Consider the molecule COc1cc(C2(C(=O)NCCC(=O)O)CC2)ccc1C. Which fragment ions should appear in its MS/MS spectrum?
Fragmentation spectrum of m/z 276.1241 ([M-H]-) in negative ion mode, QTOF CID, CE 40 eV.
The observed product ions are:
204.1024 4 C12H14NO2-
190.0873 6 C11H12NO2-
161.0954 5 C11H13O-
159.0823 8 C11H11O-
147.0825 21 C10H11O-
146.0744 100 C10H10O-
131.0868 74 C10H11-
